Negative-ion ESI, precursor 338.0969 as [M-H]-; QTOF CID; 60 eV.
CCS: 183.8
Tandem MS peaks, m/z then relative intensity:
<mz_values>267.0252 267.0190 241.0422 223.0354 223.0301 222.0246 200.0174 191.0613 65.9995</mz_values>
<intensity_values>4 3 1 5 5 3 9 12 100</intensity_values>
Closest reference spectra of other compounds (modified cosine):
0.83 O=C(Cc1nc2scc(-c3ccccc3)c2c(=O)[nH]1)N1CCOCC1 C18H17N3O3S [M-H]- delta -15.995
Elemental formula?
C18H17N3O2S
Which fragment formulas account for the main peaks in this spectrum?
267.0252 C14H7N2O2S-; 223.0354 C13H7N2S-
Total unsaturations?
12
Name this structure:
2-[2-oxo-2-(pyrrolidin-1-yl)ethyl]-5-phenyl-3H,4H-thieno[2,3-d]pyrimidin-4-one
Report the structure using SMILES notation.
O=C(Cc1nc2scc(-c3ccccc3)c2c(=O)[nH]1)N1CCCC1
